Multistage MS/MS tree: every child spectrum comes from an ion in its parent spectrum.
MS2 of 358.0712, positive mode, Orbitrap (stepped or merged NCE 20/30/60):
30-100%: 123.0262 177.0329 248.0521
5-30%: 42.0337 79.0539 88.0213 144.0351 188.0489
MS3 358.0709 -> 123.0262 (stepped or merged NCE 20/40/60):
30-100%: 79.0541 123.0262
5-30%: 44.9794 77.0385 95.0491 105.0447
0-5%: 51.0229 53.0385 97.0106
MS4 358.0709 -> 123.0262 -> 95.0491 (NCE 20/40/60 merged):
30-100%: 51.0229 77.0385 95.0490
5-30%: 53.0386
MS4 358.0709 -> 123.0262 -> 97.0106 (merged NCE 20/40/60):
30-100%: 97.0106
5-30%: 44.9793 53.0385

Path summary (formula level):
C14H20N3O2S3+ -(C7H13N3O2S2)-> C7H7S+ -(C2H2)-> C5H5S+
- Precursor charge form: [M+H]+
- Composition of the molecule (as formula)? C14H19N3O2S3
- Candidate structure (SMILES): Cc1nc(S(=O)(=O)N2CCSC(c3cccs3)CC2)cn1C
